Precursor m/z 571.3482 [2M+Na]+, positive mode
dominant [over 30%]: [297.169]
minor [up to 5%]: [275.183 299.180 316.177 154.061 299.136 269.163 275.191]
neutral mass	274.1794
formula	C15H22N4O
groups	alcohol, benzene ring
smiles	Cc1ccc(Cc2nnn(CC(O)C(C)(C)C)n2)cc1
name	3,3-dimethyl-1-{5-[(4-methylphenyl)methyl]-2H-1,2,3,4-tetrazol-2-yl}butan-2-ol
instrument	Bruker timsTOF Pro 2
collision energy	40 eV
ccs	236.6
